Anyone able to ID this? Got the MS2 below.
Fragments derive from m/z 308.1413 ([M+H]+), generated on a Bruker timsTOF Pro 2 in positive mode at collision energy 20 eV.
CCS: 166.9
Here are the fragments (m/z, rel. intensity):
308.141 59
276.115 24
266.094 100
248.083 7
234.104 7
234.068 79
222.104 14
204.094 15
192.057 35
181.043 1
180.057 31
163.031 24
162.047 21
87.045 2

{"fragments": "276.115 C14H15FN3O2+, 266.094 C12H13FN3O3+, 234.068 C11H9FN3O2+, 204.094 C11H11FN3+, 192.057 C9H7FN3O+, 180.057 C8H7FN3O+, 163.031 C8H4FN2O+, 162.047 C8H5FN3+", "formula": "C15H18FN3O3", "groups": "ester; amide; methoxy; pyridine; imidazole; aryl fluoride", "smiles": "COC(=O)CCN(C(=O)c1nc2ccccn2c1F)C(C)C"}
